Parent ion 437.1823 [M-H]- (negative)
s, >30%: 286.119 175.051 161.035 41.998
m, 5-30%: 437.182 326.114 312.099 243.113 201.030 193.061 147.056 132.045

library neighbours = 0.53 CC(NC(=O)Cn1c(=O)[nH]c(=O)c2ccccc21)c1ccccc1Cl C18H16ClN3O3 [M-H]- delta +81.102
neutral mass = 438.1903
candidate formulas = C23H26N4O5 (-1.7 ppm), C16H23FN10O4 (+1.8 ppm), C23H29ClF2N2O2 (+2.3 ppm), C22H29F2N2O3P (+2.7 ppm), C15H34Cl2F2N6S (-3.4 ppm); 92 CHNOPSFCl formulas within 5 ppm
formula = C23H26N4O5
fragments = 326.114 C17H16N3O4-, 312.099 C16H14N3O4-, 286.119 C15H16N3O3-, 201.030 C10H5N2O3-, 175.051 C9H7N2O2-, 161.035 C8H5N2O2-, 132.045 C8H6NO-, 41.998 CNO-
smiles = O=C(CCn1c(=O)c2ccccc2n(CC(=O)NC2CCCC2)c1=O)NCc1ccco1
instrument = Orbitrap ID-X, MSn scans merged into one pseudo-MS2
collision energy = stepped or merged NCE 20/30/40/60
